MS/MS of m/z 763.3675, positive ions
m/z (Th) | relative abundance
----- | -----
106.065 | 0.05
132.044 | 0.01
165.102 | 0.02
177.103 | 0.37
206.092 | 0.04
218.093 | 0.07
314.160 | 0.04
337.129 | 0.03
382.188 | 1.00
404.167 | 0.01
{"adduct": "[2M+H]+", "formula": "C20H23N5O3", "precursor_ion": "C40H47N10O6+", "smiles": "CN(C)C(=O)Nc1ccc(CNC(=O)c2ccnc(NC(=O)C3CC3)c2)cc1", "instrument": "Bruker timsTOF Pro 2", "collision_energy": "40 eV", "ccs": "266.2"}
